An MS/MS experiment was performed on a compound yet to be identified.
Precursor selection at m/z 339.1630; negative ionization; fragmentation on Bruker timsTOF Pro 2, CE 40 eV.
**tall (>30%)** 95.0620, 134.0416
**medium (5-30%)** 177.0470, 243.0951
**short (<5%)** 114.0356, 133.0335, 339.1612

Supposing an [M-H]- ion, M works out to 339.1630 + 1.0073 = 340.1703 Da.
43 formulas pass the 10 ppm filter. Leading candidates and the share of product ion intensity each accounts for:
C19H21FN4O +1.0 ppm, 100%
C16H22F2N4O2 -2.4 ppm, 100%
C17H26FN2O2P -3.9 ppm, 100%
C11H20N10O3 -5.0 ppm, 100%
C16H25FN4OS -8.9 ppm, 100%
C11H20N10O3 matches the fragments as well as C19H21FN4O; still, the formula is C19H21FN4O (+1.0 ppm, RDBE 11).
Can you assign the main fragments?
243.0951 C14H12FN2O-, loss of C5H8N2
177.0470 C9H6FN2O-, loss of C10H14N2
134.0416 C8H5FN-, loss of C11H15N3O
133.0335 C8H4FN-, loss of C11H16N3O
95.0620 C5H7N2-, loss of C14H13FN2O
Substructures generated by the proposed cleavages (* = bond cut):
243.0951 *CC1CCCN1C(=O)c1cc2cc(F)ccc2[nH]1
177.0470 *N(*)C(=O)c1cc2cc(F)ccc2[nH]1
134.0416 *c1cc2cc(F)ccc2[nH]1
133.0335 *c1cc2cc(F)ccc2[nH]1
Thus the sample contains 2-{2-[(3,5-dimethyl-1H-pyrazol-1-yl)methyl]pyrrolidine-1-carbonyl}-5-fluoro-1H-indole (C19H21FN4O), drawn as Cc1cc(C)n(CC2CCCN2C(=O)c2cc3cc(F)ccc3[nH]2)n1.
